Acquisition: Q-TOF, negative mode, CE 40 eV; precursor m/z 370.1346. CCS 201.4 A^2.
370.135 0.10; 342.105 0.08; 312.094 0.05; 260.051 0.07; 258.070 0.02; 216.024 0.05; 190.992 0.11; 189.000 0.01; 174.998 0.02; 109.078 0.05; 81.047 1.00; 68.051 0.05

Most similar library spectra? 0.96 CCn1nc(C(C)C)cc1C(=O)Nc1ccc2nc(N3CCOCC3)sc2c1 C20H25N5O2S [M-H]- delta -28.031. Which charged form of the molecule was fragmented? [M-H]-. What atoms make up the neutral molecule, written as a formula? C18H21N5O2S. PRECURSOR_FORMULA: C18H20N5O2S-. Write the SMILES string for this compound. CCn1nc(C)cc1C(=O)Nc1ccc2nc(N3CCOCC3)sc2c1.
